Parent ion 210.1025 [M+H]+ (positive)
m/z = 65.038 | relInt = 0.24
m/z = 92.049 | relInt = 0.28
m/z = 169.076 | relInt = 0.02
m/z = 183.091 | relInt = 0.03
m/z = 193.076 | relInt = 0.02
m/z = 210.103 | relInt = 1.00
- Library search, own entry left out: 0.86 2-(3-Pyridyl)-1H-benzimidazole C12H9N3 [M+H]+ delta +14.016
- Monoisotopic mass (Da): 209.0953
- What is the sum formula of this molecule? C13H11N3
- Fragmentation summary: 92.049 C6H6N+
- In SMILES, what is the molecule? c1(-c2nc3ccccc3[nH]2)ccccc1N
- Instrument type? Orbitrap ID-X
- Energy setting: stepped or merged NCE 20/60
